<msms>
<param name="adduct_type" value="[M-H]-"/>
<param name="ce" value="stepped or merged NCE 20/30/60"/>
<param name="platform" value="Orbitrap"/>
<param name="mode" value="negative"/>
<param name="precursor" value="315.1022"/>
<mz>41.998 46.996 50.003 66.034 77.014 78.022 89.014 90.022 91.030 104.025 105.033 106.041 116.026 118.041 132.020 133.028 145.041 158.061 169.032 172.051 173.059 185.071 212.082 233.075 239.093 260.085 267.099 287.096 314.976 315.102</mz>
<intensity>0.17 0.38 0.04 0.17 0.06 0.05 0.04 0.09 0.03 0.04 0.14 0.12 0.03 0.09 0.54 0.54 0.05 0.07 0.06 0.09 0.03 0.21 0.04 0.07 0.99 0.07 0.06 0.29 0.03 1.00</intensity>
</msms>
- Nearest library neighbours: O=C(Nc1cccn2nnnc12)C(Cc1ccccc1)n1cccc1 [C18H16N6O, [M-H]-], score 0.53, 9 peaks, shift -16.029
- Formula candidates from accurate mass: C12H22ClFO6 (+1.8 ppm), C14H16N6OS (-3.6 ppm), C15H22Cl2N2O (-4.6 ppm); 29 CHNOPSFCl formulas within 5 ppm
- So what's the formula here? C14H16N6OS
- Formula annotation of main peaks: 267.099 C13H11N6O-; 104.025 C5H2N3-; 91.030 C5H3N2-; 66.034 C4H4N-; 46.996 CH3S-; 41.998 CNO-
- Losses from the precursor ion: CH4S (methanethiol) to 267.099
- Diagnostic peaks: 41.998 = cyanate
- What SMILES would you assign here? N(C(=O)C(CCSC)n1cccc1)c1ccn2nnnc2c1
